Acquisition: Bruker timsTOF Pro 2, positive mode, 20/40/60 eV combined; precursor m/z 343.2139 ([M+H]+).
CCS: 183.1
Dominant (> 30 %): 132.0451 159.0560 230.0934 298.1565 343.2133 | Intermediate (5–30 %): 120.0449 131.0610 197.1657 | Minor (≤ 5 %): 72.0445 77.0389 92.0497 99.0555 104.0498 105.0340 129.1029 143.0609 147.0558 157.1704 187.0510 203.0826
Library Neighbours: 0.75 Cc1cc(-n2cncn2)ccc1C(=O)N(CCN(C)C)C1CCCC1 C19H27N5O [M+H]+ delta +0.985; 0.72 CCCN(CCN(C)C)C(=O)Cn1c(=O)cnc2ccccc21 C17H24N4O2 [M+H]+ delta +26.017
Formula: C19H26N4O2
Fragments: 298.1565 C17H20N3O2+, 230.0934 C12H12N3O2+, 159.0560 C9H7N2O+
Smiles: CN(C)CCN(C(=O)Cn1ncc(=O)c2ccccc21)C1CCCC1
